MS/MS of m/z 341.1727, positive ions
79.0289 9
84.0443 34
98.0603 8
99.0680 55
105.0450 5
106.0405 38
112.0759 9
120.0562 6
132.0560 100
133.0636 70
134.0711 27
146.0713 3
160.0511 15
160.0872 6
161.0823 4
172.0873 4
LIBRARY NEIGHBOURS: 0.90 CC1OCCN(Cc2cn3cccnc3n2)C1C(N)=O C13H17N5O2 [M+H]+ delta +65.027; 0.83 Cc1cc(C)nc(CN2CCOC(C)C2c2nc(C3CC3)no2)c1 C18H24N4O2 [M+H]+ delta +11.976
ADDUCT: [M+H]+
NEUTRAL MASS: 340.1648
FORMULA: C17H20N6O2
FRAGMENTS: 160.0511 C8H6N3O+, 134.0711 C7H8N3+, 132.0560 C7H6N3+, 112.0759 C6H10NO+, 106.0405 C5H4N3+, 98.0603 C5H8NO+, 84.0443 C4H6NO+, 79.0289 C4H3N2+
SMILES: CC1OCCN(Cc2cn3cccnc3n2)C1c1nc(C2CC2)no1
INSTRUMENT: Bruker timsTOF Pro 2
COLLISION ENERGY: 60 eV
CCS: 178.8
